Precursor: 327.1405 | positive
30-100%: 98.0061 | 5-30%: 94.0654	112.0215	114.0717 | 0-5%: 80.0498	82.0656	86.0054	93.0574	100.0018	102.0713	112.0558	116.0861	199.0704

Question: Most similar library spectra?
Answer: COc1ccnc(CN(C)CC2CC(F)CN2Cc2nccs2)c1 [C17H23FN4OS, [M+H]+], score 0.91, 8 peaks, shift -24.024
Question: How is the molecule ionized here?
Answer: [M+H]+
Question: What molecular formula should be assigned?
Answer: C13H19FN6OS
Question: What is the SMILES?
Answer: n1ccsc1CN1CC(F)CC1CN(C)Cc1nc(=O)[nH][nH]1
Question: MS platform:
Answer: Bruker timsTOF Pro 2
Question: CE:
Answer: 60 eV
Question: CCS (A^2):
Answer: 168.9
